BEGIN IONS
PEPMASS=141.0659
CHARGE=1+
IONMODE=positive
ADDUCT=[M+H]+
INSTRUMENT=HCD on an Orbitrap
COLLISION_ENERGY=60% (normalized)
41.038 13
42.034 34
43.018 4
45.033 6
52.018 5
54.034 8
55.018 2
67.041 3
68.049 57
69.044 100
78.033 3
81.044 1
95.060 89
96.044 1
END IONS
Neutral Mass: 140.0586
Formula: C6H8N2O2
Fragments: 95.060 C5H7N2+, 69.044 C3H5N2+, 52.018 C3H2N+, 45.033 C2H5O+, 41.038 C3H5+
Neutral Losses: CH2O2 (formic acid (or H2O + CO)) to 95.060
Smiles: CC(C(=O)O)n1cccn1
